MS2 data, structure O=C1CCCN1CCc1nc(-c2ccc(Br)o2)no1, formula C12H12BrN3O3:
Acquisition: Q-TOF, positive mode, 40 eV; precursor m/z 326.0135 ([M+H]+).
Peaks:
98.061  100 = C5H8NO+; 86.061  11 = C4H8NO+; 162.043  9 = C8H6N2O2+; 109.017  7; 140.071  6; 70.066  5 = C4H8N+
